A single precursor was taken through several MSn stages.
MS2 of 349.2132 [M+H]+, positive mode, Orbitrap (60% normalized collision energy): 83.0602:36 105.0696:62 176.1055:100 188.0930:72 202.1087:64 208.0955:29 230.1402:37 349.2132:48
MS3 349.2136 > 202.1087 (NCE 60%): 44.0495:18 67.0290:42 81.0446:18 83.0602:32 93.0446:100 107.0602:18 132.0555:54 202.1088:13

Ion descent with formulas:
C20H25N6+ -(C10H13N)-> C10H12N5+
What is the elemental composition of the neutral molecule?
C20H24N6
In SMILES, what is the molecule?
Cc1nccn1-c1cc(N2CCN(CCc3ccccc3)CC2)ncn1
